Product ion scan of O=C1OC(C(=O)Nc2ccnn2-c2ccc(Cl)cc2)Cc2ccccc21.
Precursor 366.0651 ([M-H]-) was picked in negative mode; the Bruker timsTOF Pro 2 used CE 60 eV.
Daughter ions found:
267.0808 8
241.0777 8
218.0140 16
192.0331 44 C9H7ClN3-
191.0255 37
182.0363 12 C10H4N3O-
175.0067 100 C9H4ClN2-
174.0115 7
167.0627 10
155.0502 9
151.0065 41
140.0505 19 C10H6N-
139.0304 7 C9H3N2-
129.0342 12 C9H5O-
126.9960 25
126.0109 33
115.0277 6 C4H5NO3-
108.0197 13 C4H2N3O-
101.0391 58 C8H5-
65.0136 29 C3HN2-
Ion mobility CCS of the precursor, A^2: 179.7
